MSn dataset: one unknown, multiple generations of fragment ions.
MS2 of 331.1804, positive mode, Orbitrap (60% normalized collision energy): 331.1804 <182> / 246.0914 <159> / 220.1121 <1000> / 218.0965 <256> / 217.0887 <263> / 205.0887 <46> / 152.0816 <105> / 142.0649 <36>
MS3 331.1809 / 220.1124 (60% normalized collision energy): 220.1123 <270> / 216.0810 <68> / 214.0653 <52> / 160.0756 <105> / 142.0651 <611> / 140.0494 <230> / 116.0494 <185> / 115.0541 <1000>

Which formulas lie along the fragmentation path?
C22H23N2O+, minus C6H9NO gives C16H14N+
Q: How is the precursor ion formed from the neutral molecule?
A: [M+H]+
Q: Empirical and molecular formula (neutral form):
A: C22H22N2O
Q: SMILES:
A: Cc1c(-c2ccccc2)nc2ccccc2c1C(=O)N1CCCCC1
